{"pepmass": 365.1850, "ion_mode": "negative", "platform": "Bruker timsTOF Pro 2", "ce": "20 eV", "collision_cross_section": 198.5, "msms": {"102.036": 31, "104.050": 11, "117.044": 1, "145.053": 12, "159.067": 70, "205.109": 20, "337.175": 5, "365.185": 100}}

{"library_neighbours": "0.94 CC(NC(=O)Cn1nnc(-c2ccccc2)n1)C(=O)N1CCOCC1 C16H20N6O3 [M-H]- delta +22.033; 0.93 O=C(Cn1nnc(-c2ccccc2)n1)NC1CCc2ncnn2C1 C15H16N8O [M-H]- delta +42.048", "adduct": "[M-H]-", "neutral_mass": "366.1917", "formula": "C18H22N8O", "smiles": "CC(C)c1nc2n(n1)CC(NC(=O)Cn1nnc(-c3ccccc3)n1)CC2"}
